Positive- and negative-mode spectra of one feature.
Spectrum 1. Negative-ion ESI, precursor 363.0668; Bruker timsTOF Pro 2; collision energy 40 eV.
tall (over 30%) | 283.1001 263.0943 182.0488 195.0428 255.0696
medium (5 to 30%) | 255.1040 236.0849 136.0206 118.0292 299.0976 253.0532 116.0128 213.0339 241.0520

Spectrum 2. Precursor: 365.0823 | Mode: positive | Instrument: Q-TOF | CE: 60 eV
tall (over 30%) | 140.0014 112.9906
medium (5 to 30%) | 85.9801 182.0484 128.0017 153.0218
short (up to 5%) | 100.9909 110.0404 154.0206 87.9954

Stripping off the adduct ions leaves 364.0741 from 363.0668 as [M-H]-, 364.0750 from 365.0823 as [M+H]+.
What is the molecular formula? C16H14ClFN4O3. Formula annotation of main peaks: from the [M+H]+ precursor, 182.0484 C8H9ClN3+; 153.0218 C7H6ClN2+; 140.0014 C5H3ClN3+; 112.9906 C4H2ClN2+; 110.0404 C6H5FN+. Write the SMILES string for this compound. O=C(O)c1ccc(F)c(NC(=O)c2nc(N3CCCC3)ncc2Cl)c1.
